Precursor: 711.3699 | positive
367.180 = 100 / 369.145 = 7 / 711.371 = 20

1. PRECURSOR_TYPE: [2M+Na]+
2. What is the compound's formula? C20H25FN2O2
3. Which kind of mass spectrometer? Bruker timsTOF Pro 2
4. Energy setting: 20 eV
5. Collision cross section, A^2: 254.8
